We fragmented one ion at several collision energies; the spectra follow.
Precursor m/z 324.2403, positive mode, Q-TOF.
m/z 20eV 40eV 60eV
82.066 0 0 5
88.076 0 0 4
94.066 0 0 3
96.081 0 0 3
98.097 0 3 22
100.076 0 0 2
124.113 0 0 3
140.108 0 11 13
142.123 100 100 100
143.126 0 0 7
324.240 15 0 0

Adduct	[M+H]+
Formula	C16H29N5O2
Smiles	Cc1cc(NC(=O)CN(C)CC2CCN(CCO)CC2)n(C)n1
